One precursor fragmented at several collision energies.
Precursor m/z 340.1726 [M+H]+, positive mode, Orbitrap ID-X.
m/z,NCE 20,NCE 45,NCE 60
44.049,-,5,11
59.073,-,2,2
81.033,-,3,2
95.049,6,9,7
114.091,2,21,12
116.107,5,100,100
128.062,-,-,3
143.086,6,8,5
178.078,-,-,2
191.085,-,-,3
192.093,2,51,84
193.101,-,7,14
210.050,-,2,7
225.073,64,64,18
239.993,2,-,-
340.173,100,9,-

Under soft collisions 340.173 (C21H26NOS+) leads; under hard collisions 116.107 (C6H14NO+) leads.
Determine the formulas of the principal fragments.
225.073 C15H13S+, 193.101 C15H13+, 192.093 C15H12+, 116.107 C6H14NO+, 114.091 C6H12NO+, 44.049 C2H6N+
State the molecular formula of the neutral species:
C21H25NOS
Tentative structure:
Cc1ccc2c(c1)C(OC1CCN(C)CC1)c1ccccc1CS2
